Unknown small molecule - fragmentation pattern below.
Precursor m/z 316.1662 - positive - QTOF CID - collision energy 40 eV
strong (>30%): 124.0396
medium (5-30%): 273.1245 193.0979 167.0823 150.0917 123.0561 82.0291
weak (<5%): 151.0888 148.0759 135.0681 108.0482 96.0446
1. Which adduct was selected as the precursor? [M+H]+
2. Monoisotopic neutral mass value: 315.1583
3. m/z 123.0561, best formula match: C6H7N2O+
4. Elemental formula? C17H21N3O3
5. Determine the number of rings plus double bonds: 9
6. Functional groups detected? amide; methoxy; aniline nitrogen; benzene ring; piperazine
7. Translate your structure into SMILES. COc1cccc(N2CCN(C(=O)c3nc(C)oc3C)CC2)c1
8. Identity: 1-(2,5-dimethyl-1,3-oxazole-4-carbonyl)-4-(3-methoxyphenyl)piperazine
